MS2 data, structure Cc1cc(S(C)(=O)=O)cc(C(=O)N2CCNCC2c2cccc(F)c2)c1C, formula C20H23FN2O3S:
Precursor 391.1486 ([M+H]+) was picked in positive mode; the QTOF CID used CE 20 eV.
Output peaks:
(164.088 28)
(211.043 559)
(254.085 844)
(348.107 35)
(373.139 33)
(374.124 105)
(391.149 1000)
